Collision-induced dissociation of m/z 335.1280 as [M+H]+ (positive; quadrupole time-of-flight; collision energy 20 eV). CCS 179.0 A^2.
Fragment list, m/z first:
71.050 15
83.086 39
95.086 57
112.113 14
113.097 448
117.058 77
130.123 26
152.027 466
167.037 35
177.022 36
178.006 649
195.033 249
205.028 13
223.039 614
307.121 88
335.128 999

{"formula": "C16H19ClN4O2", "groups": "amide; benzene ring; aryl chloride", "smiles": "C(CC)C1(NC(=O)c2cn(-c3ccccc3Cl)nn2)CCOC1"}
